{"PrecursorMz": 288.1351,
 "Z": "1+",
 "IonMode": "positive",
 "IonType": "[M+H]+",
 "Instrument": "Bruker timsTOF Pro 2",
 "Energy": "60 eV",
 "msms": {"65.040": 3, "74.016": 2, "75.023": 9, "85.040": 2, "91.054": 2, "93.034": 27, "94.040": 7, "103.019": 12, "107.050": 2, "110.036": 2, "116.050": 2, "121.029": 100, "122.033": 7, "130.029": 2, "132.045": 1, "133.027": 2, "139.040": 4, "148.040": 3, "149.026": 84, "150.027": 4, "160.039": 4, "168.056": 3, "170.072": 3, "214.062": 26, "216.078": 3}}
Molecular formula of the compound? C15H17N3O3
Which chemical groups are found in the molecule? carboxylic acid, amide, benzene ring, imidazole
Tentative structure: c1cc(C(=O)Nc2nccn2CC(C)C)ccc1C(=O)O
